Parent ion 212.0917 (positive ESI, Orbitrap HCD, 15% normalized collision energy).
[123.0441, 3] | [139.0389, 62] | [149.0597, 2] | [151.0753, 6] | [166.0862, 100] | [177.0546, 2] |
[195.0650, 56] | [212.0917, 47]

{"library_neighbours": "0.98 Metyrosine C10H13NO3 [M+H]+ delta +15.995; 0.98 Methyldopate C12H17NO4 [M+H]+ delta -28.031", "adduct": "[M+H]+", "formula": "C10H13NO4", "fragments": "195.0650 C10H11O4+; 166.0862 C9H12NO2+; 151.0753 C9H11O2+", "rdbe": "5", "class": "Phenylpropanoids and polyketides > Phenylpropanoic acids", "smiles": "CC(N)(Cc1ccc(O)c(O)c1)C(=O)O", "name": "methyldopa"}
